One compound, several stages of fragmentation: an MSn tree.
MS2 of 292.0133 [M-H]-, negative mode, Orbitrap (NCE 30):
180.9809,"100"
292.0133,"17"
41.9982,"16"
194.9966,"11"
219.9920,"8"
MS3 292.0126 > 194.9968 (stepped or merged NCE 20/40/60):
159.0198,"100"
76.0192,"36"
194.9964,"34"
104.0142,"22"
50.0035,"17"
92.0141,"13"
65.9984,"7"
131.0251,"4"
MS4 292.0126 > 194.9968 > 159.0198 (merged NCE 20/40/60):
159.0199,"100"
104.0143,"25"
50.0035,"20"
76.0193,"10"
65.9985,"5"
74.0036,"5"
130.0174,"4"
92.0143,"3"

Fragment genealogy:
C12H7ClN3O4- -(C4H3NO2)-> C8H4ClN2O2- -(ClH)-> C8H3N2O2-
formula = C12H8ClN3O4
smiles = C1(N2C(=O)c3ccnc(Cl)c3C2=O)CCC(=O)NC1=O
